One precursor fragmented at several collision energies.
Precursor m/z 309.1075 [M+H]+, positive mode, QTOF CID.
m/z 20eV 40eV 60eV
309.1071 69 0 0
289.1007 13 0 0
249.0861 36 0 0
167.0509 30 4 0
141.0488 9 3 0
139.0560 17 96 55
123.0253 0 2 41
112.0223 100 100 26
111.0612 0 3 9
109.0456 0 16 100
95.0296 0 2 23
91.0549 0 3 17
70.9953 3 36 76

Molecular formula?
C15H17FN2O2S
Enter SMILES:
COC(=O)C(c1ccc(F)cc1)N(C)Cc1csc(C)n1
Name:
methyl 2-(4-fluorophenyl)-2-{methyl[(2-methyl-1,3-thiazol-4-yl)methyl]amino}acetate
